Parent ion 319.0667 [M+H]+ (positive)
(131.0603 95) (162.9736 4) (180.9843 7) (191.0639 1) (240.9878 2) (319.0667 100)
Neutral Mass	318.0594
Candidate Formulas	C16H15ClN2OS (+0.2 ppm), C10H16F2O7S (+3.0 ppm), C19H8F2N2O (-3.3 ppm), C13H13ClF6 (-4.9 ppm); 35 CHNOPSFCl formulas within 5 ppm
Formula	C16H15ClN2OS
Smiles	c1cccc2[nH]c(CSCCOc3ccc(Cl)cc3)nc12
Instrument	Orbitrap ID-X
Collision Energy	NCE 20%
